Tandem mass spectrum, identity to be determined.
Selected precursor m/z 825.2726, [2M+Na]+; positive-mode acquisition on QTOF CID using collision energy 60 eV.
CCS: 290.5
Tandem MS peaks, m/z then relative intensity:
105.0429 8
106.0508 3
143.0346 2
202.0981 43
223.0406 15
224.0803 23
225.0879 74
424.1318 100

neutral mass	401.1409
fragments	105.0429 C4H6N2Na+
formula	C20H23N3O4S
rdbe	11
smiles	c1cccc(-n2c(=O)c(NS(=O)(=O)c3ccc(OCC)c(C)c3)c(C)n2C)c1
